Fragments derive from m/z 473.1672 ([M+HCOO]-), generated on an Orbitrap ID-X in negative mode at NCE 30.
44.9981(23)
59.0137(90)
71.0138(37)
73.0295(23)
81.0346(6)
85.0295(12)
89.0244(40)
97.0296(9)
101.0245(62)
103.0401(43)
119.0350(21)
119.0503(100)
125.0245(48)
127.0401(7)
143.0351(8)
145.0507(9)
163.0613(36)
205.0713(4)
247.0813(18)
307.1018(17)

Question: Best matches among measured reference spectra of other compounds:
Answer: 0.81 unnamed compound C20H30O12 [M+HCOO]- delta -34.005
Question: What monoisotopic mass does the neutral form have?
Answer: 428.1682
Question: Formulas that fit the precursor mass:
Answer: C17H20F4N8O (-1.5 ppm), C20H28O10 (+1.8 ppm), C12H29ClF3N6O3P (+2.5 ppm), C14H24N10O4S (-3.0 ppm), C17H20N10O4 (+4.9 ppm); 86 CHNOPSFCl formulas within 5 ppm
Question: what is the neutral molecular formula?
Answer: C20H28O10
Question: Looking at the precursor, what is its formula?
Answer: C21H29O12-
Question: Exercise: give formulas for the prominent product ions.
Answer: 163.0613 C6H11O5-, 125.0245 C6H5O3-, 119.0503 C8H7O-, 103.0401 C4H7O3-, 101.0245 C4H5O3-, 89.0244 C3H5O3-, 71.0138 C3H3O2-, 59.0137 C2H3O2-
Question: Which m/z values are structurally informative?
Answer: 59.0137 = acetate or sugar cross-ring ion
Question: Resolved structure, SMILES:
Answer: C=Cc1ccc(OC2OC(COC3OC(C)C(O)C(O)C3O)C(O)C(O)C2O)cc1
